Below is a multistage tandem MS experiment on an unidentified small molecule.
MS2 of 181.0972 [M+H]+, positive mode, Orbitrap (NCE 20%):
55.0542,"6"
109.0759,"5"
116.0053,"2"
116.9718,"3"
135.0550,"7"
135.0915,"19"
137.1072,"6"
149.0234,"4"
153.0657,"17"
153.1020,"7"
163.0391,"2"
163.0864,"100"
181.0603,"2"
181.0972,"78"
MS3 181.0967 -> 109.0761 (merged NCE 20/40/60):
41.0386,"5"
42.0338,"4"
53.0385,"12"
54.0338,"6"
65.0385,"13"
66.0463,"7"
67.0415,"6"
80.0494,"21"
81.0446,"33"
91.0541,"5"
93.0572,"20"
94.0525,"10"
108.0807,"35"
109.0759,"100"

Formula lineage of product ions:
C9H13N2O2+ -(C3H4O2)-> C6H9N2+
1. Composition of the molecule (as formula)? C9H12N2O2
2. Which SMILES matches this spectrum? n1(CC)cc(C(=O)O)c(C2CC2)n1
3. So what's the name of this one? 3-cyclopropyl-1-ethyl-1H-pyrazole-4-carboxylic acid
